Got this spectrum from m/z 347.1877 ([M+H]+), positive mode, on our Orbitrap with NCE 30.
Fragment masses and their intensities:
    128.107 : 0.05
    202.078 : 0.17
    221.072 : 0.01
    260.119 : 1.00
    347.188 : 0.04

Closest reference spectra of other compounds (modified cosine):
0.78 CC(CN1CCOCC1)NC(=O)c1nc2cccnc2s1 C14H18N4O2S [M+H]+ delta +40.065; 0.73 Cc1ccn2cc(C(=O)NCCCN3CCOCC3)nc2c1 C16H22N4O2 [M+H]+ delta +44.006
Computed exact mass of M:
346.1805
Which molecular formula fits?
C18H23FN4O2
Which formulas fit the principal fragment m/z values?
260.119 C14H15FN3O+; 202.078 C11H9FN3+; 128.107 C7H14NO+
Which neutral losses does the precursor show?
C4H9NO (morpholine) to 260.119
Propose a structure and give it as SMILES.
Cc1nc2cc(F)cc(C(=O)NC(C)CN3CCOCC3)c2nc1C
